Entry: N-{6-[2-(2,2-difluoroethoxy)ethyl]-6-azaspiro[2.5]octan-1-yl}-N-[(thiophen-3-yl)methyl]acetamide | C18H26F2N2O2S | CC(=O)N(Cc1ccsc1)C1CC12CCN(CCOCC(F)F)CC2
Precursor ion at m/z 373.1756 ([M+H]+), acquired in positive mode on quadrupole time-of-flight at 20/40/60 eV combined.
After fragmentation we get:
373.1765 = 1.000 (C18H27F2N2O2S+) | 97.0111 = 0.811 (C5H5S+) | 138.0731 = 0.168 (C5H10F2NO+) | 218.1356 = 0.093 (C11H18F2NO+) | 126.0378 = 0.087 | 216.1198 = 0.076 (C11H16F2NO+) | 190.1044 = 0.040 (C9H14F2NO+) | 99.0069 = 0.038 | 164.0888 = 0.029 (C7H12F2NO+) | 109.0464 = 0.027 (C4H7F2O+) | 275.1576 = 0.021 (C16H23N2S+)
Collision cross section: 182.6
